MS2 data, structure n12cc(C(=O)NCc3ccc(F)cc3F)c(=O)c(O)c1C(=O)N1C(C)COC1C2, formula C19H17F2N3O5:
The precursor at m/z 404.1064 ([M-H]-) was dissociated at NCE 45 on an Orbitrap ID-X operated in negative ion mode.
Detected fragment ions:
5 to 30%: 110.024 [C5H4NO2-] 126.019 136.003 [C6H2NO3-] 279.057 295.053 346.062 | over 30%: 136.040 [C7H6NO2-] 177.030 [C8H5N2O3-] 205.061 [C10H9N2O3-] 277.042 305.037 374.095 [C18H14F2N3O4-]
